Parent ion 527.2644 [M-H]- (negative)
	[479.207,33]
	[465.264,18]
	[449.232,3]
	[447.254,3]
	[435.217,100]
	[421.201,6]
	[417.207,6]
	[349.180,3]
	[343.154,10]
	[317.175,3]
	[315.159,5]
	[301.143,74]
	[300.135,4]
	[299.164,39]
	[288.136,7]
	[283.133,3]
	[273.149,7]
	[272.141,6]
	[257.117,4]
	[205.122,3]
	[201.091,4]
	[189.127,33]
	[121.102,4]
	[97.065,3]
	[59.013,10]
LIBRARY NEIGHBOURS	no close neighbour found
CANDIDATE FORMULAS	C23H41Cl2F3N6 (-1.0 ppm), C30H40O8 (-1.2 ppm), C21H42F2N6O3S2 (-2.1 ppm), C23H37F5N4O4 (-3.4 ppm); 121 CHNOPSFCl formulas within 5 ppm
FORMULA	C30H40O8
DIAGNOSTIC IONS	59.013 = acetate or sugar cross-ring ion
SMILES	CC(CC(=O)CC(C)C1CC(=O)C2(C)C3=C(C(=O)C(O)C12C)C1(C)CCC(=O)C(C)(C)C1CC3=O)C(=O)O
NAME	Deacetyl ganoderic acid F
INSTRUMENT	Orbitrap ID-X
COLLISION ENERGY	60% (normalized)
